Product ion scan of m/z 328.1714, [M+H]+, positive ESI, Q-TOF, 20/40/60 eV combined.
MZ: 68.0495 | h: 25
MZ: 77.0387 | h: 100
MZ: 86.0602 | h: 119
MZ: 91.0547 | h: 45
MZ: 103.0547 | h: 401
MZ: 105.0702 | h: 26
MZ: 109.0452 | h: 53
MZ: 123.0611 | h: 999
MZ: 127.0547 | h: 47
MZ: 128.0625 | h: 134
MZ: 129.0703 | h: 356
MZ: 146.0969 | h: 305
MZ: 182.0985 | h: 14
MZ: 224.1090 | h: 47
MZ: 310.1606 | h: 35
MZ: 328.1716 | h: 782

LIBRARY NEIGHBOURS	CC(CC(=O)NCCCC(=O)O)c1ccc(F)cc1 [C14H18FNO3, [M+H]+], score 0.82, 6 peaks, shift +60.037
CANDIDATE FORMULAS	C12H24ClF2N5O (+1.2 ppm), C11H24F2N5O2P (+1.7 ppm), C20H22FNO2 (+2.0 ppm), C13H19F2N7O (+6.8 ppm); 32 CHNOPSFCl formulas within 10 ppm
FORMULA	C20H22FNO2
PRECURSOR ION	C20H23FNO2+
SMILES	CC(CC(=O)N1CC(O)CC1c1ccccc1)c1ccc(F)cc1
